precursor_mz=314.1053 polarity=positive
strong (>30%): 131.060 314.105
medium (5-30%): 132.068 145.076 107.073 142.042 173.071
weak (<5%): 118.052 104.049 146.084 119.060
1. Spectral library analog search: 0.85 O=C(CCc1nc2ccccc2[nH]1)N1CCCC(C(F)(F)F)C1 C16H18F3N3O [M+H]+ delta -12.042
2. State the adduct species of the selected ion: [M+H]+
3. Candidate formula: C17H16ClN3O
4. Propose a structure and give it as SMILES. C(Cc1ccc2nc[nH]c2c1)C(=O)Nc1ccc(C)c(Cl)c1
5. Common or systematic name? 3-(1H-1,3-BENZODIAZOL-5-YL)-N-(3-CHLORO-4-METHYLPHENYL)PROPANAMIDE
6. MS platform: Orbitrap ID-X
7. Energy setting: merged NCE 20/45/60
